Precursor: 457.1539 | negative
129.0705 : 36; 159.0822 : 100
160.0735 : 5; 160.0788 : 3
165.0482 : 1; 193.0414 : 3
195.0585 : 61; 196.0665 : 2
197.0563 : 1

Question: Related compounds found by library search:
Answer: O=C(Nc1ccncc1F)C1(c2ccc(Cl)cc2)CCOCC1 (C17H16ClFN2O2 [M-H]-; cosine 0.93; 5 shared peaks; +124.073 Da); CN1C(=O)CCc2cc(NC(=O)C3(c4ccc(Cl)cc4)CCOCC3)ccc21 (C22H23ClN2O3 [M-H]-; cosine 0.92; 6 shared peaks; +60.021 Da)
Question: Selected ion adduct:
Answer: [M+HCOO]-
Question: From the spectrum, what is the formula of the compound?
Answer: C23H25ClN2O3
Question: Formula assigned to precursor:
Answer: C24H26ClN2O5-
Question: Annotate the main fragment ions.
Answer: 195.0585 C11H12ClO-; 159.0822 C11H11O-; 129.0705 C10H9-
Question: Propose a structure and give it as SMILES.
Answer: CN1C(=O)CCc2cc(C(=O)NCC3(c4ccc(Cl)cc4)CCOCC3)ccc21
Question: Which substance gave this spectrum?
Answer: N-{[4-(4-chlorophenyl)oxan-4-yl]methyl}-1-methyl-2-oxo-1,2,3,4-tetrahydroquinoline-6-carboxamide
Question: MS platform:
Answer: Bruker timsTOF Pro 2
Question: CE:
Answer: 60 eV
Question: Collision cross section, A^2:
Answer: 210.9
